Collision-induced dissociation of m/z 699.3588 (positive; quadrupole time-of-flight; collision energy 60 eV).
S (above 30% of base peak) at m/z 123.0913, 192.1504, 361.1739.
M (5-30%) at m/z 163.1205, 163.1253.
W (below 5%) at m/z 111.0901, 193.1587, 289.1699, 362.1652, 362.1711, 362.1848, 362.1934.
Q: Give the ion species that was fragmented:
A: [2M+Na]+
Q: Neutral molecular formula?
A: C18H22N6O
Q: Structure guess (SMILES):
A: Cc1nn(C)c(C)c1C1CCCN1Cc1nc(-c2ccccn2)no1
Q: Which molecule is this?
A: 2-(5-{[2-(1,3,5-trimethyl-1H-pyrazol-4-yl)pyrrolidin-1-yl]methyl}-1,2,4-oxadiazol-3-yl)pyridine
